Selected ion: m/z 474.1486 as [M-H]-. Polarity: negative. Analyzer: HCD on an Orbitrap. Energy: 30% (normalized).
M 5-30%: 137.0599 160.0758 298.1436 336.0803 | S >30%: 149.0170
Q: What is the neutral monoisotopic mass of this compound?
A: 475.1566
Q: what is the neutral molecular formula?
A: C26H25N3O4S
Q: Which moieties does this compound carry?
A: amide, ketone, methoxy, benzene ring, thiazole
Q: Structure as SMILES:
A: C1(C(=O)Nc2nc3ccccc3s2)=C(C)NC2=C(C(=O)CCC2)C1c1ccc(OC)cc1OC
Q: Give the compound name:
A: N-(1,3-BENZOTHIAZOL-2-YL)-4-(2,4-DIMETHOXYPHENYL)-2-METHYL-5-OXO-1,4,5,6,7,8-HEXAHYDROQUINOLINE-3-CARBOXAMIDE
